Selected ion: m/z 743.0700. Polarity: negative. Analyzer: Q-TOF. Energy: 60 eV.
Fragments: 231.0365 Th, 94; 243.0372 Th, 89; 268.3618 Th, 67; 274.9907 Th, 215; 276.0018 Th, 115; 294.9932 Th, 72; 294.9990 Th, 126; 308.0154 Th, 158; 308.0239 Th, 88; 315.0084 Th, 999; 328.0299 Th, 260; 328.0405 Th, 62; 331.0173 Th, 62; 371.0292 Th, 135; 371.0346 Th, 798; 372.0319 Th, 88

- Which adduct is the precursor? [2M-H]-
- Identify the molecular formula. C15H11F3N2O4S
- Which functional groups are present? lactam, aniline nitrogen, sulfonamide, benzene ring, aryl fluoride
- Structure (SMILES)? CC1Oc2ccc(NS(=O)(=O)c3ccc(F)c(F)c3F)cc2NC1=O
